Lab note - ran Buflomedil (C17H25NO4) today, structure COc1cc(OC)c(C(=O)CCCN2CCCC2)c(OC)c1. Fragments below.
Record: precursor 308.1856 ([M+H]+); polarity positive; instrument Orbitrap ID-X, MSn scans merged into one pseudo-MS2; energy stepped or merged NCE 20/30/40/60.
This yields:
HIGH [30-100%]:
237.1119 [C13H17O4+],195.0650 [C10H11O4+],140.1068 [C8H14NO+]
MID [5-30%]:
308.1854 [C17H26NO4+],181.0858 [C10H13O3+],180.0416 [C9H8O4+],155.0337,152.0466 [C8H8O3+],137.0232,98.0599 [C5H8NO+],70.0650 [C4H8N+],69.0333 [C4H5O+]
